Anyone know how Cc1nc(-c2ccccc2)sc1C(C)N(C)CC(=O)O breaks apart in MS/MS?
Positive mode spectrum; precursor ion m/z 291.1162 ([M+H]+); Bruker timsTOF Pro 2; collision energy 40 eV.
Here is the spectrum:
Large, above 30% of base peak: m/z 176.0535 [C10H10NS+]
Medium, 5-30%: m/z 116.0711 [C5H10NO2+], 104.0498
Small, below 5%: m/z 73.0112
